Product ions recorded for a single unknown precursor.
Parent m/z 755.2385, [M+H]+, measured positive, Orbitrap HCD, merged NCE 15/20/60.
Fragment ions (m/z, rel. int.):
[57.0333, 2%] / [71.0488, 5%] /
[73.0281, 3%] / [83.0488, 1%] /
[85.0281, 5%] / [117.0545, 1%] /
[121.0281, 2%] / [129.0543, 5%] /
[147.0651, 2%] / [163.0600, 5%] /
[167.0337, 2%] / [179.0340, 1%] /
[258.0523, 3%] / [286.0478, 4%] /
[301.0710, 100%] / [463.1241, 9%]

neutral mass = 754.2320
precursor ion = C34H43O19+
fragments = 463.1241 C22H23O11+, 301.0710 C16H13O6+, 163.0600 C6H11O5+, 85.0281 C4H5O2+, 71.0488 C4H7O+
formula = C34H42O19
rdbe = 14
class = Flavonoid glycosides
np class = Shikimates and Phenylpropanoids > Flavonoids
groups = phenol, alcohol, methoxy, glycoside, benzene ring
smiles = c12c(O)cc(OC)cc1oc(-c1ccc(O)cc1)c(OC1OC(COC3OC(C)C(O)C(OC4OC(C)C(O)C(O)C4O)C3O)C(O)C(O)C1O)c2=O
name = Catharticin
